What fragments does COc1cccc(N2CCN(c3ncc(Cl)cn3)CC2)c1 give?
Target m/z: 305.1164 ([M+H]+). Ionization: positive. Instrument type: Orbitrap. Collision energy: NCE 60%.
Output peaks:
  182.0481|15% "C8H9ClN3+"
  156.0322|100% "C6H7ClN3+"
  150.0913|48% "C9H12NO+"
  148.0756|22% "C9H10NO+"
  147.0678|9%
  135.0678|41%
  134.0600|7% "C8H8NO+"
  133.0522|10%
  131.0007|7%
  130.0166|8% "C4H5ClN3+"
  129.0213|15%
  119.0729|35% "C8H9N+"
  118.0651|14% "C8H8N+"
  114.0105|13%
  108.0569|9%
  107.0729|18% "C7H9N+"
